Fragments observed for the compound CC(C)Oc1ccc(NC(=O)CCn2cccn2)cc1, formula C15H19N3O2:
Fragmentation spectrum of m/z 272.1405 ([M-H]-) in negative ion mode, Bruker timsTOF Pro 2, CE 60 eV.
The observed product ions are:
-----
Mz 67.0314 Int 4
Mz 78.0355 Int 78
Mz 106.0302 Int 54
Mz 118.0304 Int 2
Mz 125.0155 Int 4
Mz 134.0257 Int 100
-----
Collision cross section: 173.0
